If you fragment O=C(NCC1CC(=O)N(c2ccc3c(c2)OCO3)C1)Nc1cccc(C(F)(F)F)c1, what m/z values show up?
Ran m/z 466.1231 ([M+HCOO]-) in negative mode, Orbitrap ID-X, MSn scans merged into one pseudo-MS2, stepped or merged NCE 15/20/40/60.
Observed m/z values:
30-100% at m/z 160.0377.
5-30% at m/z 41.9984 [CNO-],100.0193 [C7H2N-],120.0255 [C7H3FN-].
0-5% at m/z 50.0035 [C3N-],68.9957 [CF3-],74.0036 [C5N-],140.0317 [C7H4F2N-],420.1174 [C20H17F3N3O4-].
